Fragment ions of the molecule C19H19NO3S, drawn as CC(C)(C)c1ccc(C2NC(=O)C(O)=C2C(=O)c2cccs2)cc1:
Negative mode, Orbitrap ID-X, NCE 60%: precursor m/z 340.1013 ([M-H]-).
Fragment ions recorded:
41.9981 81
82.9956 77
184.0354 7
203.1075 4
215.0900 4
225.0744 7
226.0820 6
239.0901 12
241.1057 100
253.0696 4
269.1008 15
297.0956 4
